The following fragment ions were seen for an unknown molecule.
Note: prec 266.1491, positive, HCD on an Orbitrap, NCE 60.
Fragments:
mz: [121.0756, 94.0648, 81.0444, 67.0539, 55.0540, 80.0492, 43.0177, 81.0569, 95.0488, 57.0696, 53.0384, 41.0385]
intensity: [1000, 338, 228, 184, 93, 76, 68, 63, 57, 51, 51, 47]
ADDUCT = [M+H]+
FORMULA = C13H19N3O3
SMILES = O=C(NOC1CCOCC1)C1CCCc2ccnn21
